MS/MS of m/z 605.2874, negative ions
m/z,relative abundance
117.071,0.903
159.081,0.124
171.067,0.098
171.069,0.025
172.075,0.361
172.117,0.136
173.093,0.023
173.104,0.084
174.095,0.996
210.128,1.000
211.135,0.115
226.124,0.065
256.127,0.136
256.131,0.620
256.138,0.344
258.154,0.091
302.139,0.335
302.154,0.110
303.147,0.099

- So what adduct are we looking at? [2M-H]-
- neutral_monoisotopic_mass: 303.1471
- Anyone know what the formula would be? C17H21NO4
- What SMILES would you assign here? O=C(O)CN(C(=O)c1ccc2c(c1)CCC2)C1CCOCC1
- MS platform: Bruker timsTOF Pro 2
- Collision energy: 60 eV
- CCS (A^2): 248.0
